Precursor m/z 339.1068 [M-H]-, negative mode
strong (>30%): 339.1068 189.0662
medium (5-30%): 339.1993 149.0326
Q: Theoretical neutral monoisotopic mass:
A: 340.1147
Q: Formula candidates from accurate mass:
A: C10H16ClF3N8 (+0.7 ppm), C15H15F3N4O2 (-1.9 ppm), C8H12F4N10O (+2.7 ppm), C12H16N6O6 (+2.8 ppm), C9H20ClF3N4O4 (+4.6 ppm); 39 CHNOPSFCl formulas within 5 ppm
Q: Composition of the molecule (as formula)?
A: C15H15F3N4O2
Q: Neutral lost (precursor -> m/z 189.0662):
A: C5H5F3N2
Q: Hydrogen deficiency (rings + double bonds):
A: 9
Q: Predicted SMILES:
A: CCC(=O)Nc1ccc(NC(=O)c2cc(C(F)(F)F)nn2C)cc1
Q: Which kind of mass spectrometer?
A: Orbitrap ID-X
Q: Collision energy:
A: NCE 20
